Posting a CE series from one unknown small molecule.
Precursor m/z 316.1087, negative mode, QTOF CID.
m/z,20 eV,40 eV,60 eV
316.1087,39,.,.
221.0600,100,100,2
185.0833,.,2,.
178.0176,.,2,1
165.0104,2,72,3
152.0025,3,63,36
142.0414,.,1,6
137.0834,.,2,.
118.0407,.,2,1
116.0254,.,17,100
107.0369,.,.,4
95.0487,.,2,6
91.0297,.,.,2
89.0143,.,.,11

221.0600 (C10H10ClN4-) dominates at low energy and 116.0254 (C6H2N3-) at high energy.
{"adduct": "[M-H]-", "formula": "C14H16ClN7", "smiles": "Cc1nc(CN2CCN(c3ncc(C#N)cc3Cl)CC2)n[nH]1", "name": "5-chloro-6-{4-[(5-methyl-1H-1,2,4-triazol-3-yl)methyl]piperazin-1-yl}pyridine-3-carbonitrile"}
